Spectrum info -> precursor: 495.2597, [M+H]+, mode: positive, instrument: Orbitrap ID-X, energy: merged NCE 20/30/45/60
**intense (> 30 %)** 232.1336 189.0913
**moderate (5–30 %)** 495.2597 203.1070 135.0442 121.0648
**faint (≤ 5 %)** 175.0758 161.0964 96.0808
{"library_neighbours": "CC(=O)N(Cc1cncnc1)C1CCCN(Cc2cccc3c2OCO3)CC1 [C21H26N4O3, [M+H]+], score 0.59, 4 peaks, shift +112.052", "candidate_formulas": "C27H34N4O5 (-1.0 ppm), C18H36FN8O5P (-1.2 ppm), C20H31F5N8O (-3.4 ppm); 103 CHNOPSFCl formulas within 5 ppm", "formula": "C27H34N4O5", "fragments": "232.1336 C14H18NO2+, 203.1070 C13H15O2+, 189.0913 C12H13O2+, 135.0442 C8H7O2+, 121.0648 C8H9O+", "smiles": "COc1ccc(C(=O)C2CCN(CC(=O)N(Cc3nc4c(c(=O)[nH]3)COCC4)CC3CC3)CC2)cc1", "name": "NVP-TNKS656"}
